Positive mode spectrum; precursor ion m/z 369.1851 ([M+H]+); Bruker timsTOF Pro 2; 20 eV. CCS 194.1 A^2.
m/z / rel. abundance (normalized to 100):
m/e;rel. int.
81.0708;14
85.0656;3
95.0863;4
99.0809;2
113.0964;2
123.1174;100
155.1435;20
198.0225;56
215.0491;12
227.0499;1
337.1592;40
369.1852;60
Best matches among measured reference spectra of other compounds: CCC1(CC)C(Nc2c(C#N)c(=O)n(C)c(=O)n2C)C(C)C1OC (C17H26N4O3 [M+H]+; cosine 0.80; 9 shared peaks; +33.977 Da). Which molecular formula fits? C18H28N2O4S. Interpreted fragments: 337.1592 C17H25N2O3S+, 198.0225 C8H8NO3S+, 155.1435 C10H19O+, 123.1174 C9H15+, 81.0708 C6H9+. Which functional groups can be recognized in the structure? amide, methoxy, sulfonamide, benzene ring. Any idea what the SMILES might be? CCC1(CC)C(NC(=O)c2cc(C)ccc2S(N)(=O)=O)C(C)C1OC.
